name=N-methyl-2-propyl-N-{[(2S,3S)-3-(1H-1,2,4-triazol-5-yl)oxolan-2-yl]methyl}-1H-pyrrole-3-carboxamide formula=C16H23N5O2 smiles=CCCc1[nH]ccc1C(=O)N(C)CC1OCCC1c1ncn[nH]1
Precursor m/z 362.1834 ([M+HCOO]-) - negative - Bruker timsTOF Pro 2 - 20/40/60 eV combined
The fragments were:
ABUNDANT (> 30 %) | 181.110 316.178
LESS ABUNDANT (5–30 %) | 108.056 151.098
LOW ABUNDANCE (≤ 5 %) | 94.040 107.049
CCS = 180.5
